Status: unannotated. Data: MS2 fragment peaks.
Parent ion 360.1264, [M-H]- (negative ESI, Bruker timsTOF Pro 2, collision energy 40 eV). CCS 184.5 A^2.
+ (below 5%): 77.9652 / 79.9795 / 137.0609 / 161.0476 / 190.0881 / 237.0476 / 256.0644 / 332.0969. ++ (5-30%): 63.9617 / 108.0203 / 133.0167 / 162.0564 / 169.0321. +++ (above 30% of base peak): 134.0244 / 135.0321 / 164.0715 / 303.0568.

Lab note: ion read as [M-H]-, so M = 360.1264 + 1.0073 = 361.1337 Da.
formula_candidates=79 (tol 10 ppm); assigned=C19H23NO4S; error=-3.1 ppm; rdbe=9
Which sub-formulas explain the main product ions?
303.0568 C15H13NO4S-, loss of C4H9
164.0715 C9H10NO2-, loss of C10H12O2S
162.0564 C9H8NO2-, loss of C10H14O2S
108.0203 C6H4O2-, loss of C13H18NO2S
63.9617 O2S-, loss of C19H22NO2
Verdict: C(C)Oc1ccc2c(c1)C(NS(=O)(=O)Cc1ccccc1C)CCO2 (formula C19H23NO4S).
